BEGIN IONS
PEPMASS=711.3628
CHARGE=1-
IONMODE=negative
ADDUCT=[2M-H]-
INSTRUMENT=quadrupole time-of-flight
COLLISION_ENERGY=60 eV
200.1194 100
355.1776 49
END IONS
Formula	C19H24N4O3
Fragments	355.1776 C19H23N4O3-; 200.1194 C12H14N3-
Rdbe	10
Smiles	Cc1nc(C(=O)N2CCCCC2C(=O)O)nn1-c1ccccc1C(C)C
